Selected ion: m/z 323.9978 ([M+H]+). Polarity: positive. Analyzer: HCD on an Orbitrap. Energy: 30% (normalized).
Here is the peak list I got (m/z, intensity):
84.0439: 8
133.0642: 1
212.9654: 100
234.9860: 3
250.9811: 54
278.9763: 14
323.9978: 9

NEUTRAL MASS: 322.9906
PRECURSOR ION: C12H11BrN3O3+
FRAGMENTS: 278.9763 C11H8BrN2O2+, 250.9811 C10H8BrN2O+, 212.9654 C7H6BrN2O+, 84.0439 C4H6NO+
NEUTRAL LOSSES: CH3NO (formamide (or NH3 + CO)) to 278.9763
FORMULA: C12H10BrN3O3
RDBE: 9
GROUPS: lactam, imide, pyridine, aryl bromide
NAME: 3-(3-bromo-7-oxo-5,7-dihydro-6H-pyrrolo[3,4-b]pyridin-6-yl)piperidine-2,6-dione
SMILES: c1(Br)cnc2c(c1)CN(C1CCC(=O)NC1=O)C2=O
